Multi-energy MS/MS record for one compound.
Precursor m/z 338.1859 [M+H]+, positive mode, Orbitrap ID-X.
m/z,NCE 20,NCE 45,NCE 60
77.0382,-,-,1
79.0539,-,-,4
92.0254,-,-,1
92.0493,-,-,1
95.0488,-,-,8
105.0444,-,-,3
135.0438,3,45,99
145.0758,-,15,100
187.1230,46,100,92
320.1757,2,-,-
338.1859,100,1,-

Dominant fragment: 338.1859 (C20H24N3O2+) at low energy, 145.0758 (C9H9N2+) at high energy.
1. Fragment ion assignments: 187.1230 C12H15N2+, 145.0758 C9H9N2+, 135.0438 C8H7O2+
2. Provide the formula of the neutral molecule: C20H23N3O2
3. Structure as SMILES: CCCn1c(CCNC(=O)c2ccccc2OC)nc2ccccc21
